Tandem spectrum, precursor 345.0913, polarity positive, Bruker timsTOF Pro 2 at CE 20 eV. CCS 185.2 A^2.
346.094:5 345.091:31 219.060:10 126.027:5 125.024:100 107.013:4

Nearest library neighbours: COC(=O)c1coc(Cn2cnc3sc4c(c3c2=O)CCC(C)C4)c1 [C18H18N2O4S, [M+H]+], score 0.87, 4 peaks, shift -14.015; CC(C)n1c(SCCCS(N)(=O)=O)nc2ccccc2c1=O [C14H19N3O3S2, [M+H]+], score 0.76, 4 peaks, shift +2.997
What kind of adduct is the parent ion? [M+H]+
Anyone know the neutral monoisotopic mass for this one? 344.0831
Q: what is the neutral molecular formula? C17H16N2O4S
State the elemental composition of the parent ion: C17H17N2O4S+
Main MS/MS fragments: 219.060 C11H11N2OS+, 125.024 C6H5O3+, 107.013 C6H3O2+
SMILES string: CC1CCc2c(sc3ncn(Cc4cc(C(=O)O)co4)c(=O)c23)C1
